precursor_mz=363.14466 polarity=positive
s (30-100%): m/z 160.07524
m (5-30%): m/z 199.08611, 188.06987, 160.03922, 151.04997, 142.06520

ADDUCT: [M+H]+
FORMULA: C20H18N4O3
SMILES: C(=O)(c1nc2ccccc2cc1C)N1CC2CC1C2c1ocnc1C(N)=O
INSTRUMENT: Orbitrap ID-X
COLLISION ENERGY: 30% (normalized)
